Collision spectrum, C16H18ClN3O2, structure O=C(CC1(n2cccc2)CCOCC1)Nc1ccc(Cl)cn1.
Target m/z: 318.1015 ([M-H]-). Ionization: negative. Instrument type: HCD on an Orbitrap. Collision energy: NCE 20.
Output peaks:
strong:
318.1009 [C16H17ClN3O2-]
medium:
251.0590 [C12H12ClN2O2-] 123.0448 [C7H7O2-] 66.0343 [C4H4N-]
